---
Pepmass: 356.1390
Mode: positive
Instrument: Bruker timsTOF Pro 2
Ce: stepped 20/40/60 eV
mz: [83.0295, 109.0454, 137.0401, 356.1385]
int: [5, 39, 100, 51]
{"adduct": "[M+H]+", "formula": "C17H17F4N3O", "fragments": "137.0401 C8H6FO+; 109.0454 C7H6F+", "smiles": "Cc1cc(F)ccc1C(=O)N1CCCC(c2ncc(C(F)(F)F)[nH]2)C1"}
